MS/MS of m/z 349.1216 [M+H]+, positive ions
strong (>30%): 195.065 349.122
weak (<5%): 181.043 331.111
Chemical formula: C17H20N2O4S
Double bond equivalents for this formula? 9
Top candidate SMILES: COc1cc(C(=O)Nc2nc3c(s2)CCCC3)cc(OC)c1OC
Library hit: 3,4,5-trimethoxy-N-(4,5,6,7-tetrahydro-1,3-benzothiazol-2-yl)benzamide
Which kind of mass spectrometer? Orbitrap ID-X
Collision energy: NCE 20%
